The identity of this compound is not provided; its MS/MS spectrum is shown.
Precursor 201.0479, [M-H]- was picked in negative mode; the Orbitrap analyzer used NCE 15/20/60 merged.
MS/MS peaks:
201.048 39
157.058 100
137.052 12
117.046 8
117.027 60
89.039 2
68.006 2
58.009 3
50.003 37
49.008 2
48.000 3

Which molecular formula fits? C8H8F2N2O2
Functional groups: carboxylic acid, pyrazole
Elucidated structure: O=C(O)c1cn(C2CC2)nc1C(F)F
